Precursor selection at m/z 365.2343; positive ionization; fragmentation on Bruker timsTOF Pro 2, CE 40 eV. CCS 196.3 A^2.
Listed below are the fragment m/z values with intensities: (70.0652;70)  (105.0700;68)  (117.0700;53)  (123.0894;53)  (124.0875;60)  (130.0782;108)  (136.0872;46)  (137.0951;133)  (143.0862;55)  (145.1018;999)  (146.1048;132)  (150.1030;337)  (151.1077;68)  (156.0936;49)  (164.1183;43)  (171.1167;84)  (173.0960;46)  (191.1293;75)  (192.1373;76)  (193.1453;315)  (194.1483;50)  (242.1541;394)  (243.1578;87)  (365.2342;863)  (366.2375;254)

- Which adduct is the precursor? [M+H]+
- What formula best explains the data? C22H28N4O
- Structural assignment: Cc1cc(C)cc(C2(C(=O)N3CCN(c4cc(C)nc(C)n4)CC3)CC2)c1
